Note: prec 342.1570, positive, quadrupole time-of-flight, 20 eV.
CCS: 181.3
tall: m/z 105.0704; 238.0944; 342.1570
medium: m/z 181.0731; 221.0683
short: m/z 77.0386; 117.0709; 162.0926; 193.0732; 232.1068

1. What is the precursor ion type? [M+H]+
2. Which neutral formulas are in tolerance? C14H28FNO3S2 (+0.8 ppm), C17H19N5O3 (+2.7 ppm), C14H23ClF3N3O (+4.5 ppm); 44 CHNOPSFCl formulas within 10 ppm
3. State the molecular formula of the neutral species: C17H19N5O3
4. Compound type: Imidazopyrimidines
5. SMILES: CC(NC(=O)Cn1cnc2c1c(=O)n(C)c(=O)n2C)c1ccccc1
